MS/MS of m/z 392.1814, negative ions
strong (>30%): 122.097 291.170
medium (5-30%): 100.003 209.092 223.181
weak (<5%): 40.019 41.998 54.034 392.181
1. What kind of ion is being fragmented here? [M-H]-
2. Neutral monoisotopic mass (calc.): 393.1900
3. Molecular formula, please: C19H27N3O6
4. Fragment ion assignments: 291.170 C16H23N2O3-, 223.181 C13H23N2O-, 122.097 C8H12N-
5. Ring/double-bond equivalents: 8
6. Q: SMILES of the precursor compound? O=C(O)CNC(=O)C1C(=O)N(C2CCCCC2)C(=O)N(C2CCCCC2)C1=O
7. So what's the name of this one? Daprodustat
8. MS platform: Orbitrap ID-X, MSn scans merged into one pseudo-MS2
9. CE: NCE 20/30/40/60 merged
